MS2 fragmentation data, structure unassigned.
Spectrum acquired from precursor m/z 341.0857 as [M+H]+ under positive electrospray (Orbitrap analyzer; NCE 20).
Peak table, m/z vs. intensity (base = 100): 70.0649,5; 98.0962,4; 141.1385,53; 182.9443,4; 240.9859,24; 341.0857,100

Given [M+H]+, one obtains M = 341.0857 - 1.0073 = 340.0784 Da.
Elemental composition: C15H21BrN2O2, -0.6 ppm, RDBE 6.
MS2 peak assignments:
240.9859 C10H10BrO2+, loss of C5H12N2
182.9443 C7H4BrO+, loss of C8H18N2O
141.1385 C8H17N2+, loss of C7H5BrO2
98.0962 C6H12N+, loss of C9H10BrNO2
70.0649 C4H8N+, loss of C11H14BrNO2
Substructure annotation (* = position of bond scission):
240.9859 *CC(C)OC(=O)c1cccc(Br)c1
182.9443 *C(=O)c1cccc(Br)c1
141.1385 *C(C)CN1CCN(C)CC1
Answer: C15H21BrN2O2, CC(CN1CCN(C)CC1)OC(=O)c1cccc(Br)c1
